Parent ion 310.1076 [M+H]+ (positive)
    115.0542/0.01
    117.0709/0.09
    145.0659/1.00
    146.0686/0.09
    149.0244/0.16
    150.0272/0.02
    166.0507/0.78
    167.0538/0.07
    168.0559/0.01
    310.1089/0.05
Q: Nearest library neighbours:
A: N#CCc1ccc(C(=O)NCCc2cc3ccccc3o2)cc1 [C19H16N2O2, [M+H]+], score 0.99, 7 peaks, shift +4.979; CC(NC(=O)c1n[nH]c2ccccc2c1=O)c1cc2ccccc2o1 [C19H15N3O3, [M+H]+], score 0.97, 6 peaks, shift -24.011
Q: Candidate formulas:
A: C18H15NO4 (+0.7 ppm), C11H15N7O2S (-1.5 ppm), C11H21ClN3O3P (-1.9 ppm), C11H20FN3O2S2 (+7.2 ppm); 47 CHNOPSFCl formulas within 10 ppm
Q: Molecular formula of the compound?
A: C18H15NO4
Q: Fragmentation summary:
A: 166.0507 C8H8NO3+; 149.0244 C8H5O3+; 145.0659 C10H9O+; 117.0709 C9H9+
Q: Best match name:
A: 4-{[2-(1-benzofuran-2-yl)ethyl]carbamoyl}benzoic acid
Q: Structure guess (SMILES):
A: C(=O)(O)c1ccc(C(=O)NCCc2cc3ccccc3o2)cc1
Q: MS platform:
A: Bruker timsTOF Pro 2
Q: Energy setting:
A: 20 eV
Q: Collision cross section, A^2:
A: 174.8
